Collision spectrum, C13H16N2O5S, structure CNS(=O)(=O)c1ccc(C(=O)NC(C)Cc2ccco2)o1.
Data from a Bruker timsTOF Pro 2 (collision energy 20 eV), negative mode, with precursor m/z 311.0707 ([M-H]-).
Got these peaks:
strong (>30%): 96.046 160.008 [C5H6NO3S-] 232.086 311.072 [C13H15N2O5S-]
medium (5-30%): 81.023 [C4H3NO-] 93.997 [CH4NO2S-] 110.025 [C5H4NO2-] 112.041 [C5H6NO2-] 132.013 [C4H6NO2S-] 144.984 [C4H3NO3S-] 203.013 [C6H7N2O4S-]
weak (<5%): 63.963 [O2S-]
